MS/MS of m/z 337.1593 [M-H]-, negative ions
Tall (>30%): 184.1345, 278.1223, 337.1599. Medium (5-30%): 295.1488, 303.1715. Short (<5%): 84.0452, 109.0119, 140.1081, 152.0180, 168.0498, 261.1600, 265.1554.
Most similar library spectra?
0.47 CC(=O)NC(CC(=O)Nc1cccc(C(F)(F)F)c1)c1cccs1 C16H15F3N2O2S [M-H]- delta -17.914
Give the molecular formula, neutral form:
C17H26N2O3S
Note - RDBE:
6
Which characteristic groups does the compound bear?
amide; thiophene
Canonical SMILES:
CC(=O)NC(CC(=O)NCC1CC(C)OC(C)C1)c1cccs1
Instrument:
Bruker timsTOF Pro 2
Collision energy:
20/40/60 eV combined
Collision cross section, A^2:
194.1
